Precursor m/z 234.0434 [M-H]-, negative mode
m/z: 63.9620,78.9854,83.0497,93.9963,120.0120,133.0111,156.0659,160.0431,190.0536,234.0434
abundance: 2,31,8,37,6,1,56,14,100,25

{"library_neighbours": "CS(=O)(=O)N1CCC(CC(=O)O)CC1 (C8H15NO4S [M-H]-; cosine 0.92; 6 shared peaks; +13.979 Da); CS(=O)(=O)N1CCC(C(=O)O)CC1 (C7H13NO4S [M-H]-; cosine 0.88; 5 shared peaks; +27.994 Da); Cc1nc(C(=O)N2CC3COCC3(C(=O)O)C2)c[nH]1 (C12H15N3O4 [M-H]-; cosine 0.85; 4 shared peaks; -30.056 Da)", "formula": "C8H13NO5S", "fragments": "190.0536 C7H12NO3S-, 160.0431 C6H10NO2S-, 156.0659 C7H10NO3-, 93.9963 CH4NO2S-, 78.9854 CH3O2S-", "groups": "carboxylic acid, sulfonamide, pyrrolidine", "smiles": "CS(=O)(=O)N1CC2COCC2(C(=O)O)C1", "instrument": "Orbitrap ID-X", "collision_energy": "NCE 30"}
